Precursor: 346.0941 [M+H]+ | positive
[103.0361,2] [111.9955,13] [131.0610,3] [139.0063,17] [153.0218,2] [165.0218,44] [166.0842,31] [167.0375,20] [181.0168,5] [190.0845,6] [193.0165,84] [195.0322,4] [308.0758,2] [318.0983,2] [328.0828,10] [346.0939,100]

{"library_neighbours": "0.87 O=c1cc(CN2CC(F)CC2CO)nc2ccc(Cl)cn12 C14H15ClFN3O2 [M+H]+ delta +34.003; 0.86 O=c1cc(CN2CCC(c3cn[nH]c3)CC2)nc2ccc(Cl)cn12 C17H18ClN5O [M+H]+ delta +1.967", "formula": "C15H15ClF3N3O", "groups": "tertiary amine, pyridine, piperidine, pyrimidine, trifluoromethyl, aryl chloride", "smiles": "O=c1cc(CN2CCCC(C(F)(F)F)C2)nc2ccc(Cl)cn12", "instrument": "Bruker timsTOF Pro 2", "collision_energy": "20/40/60 eV combined", "ccs": "173.8"}
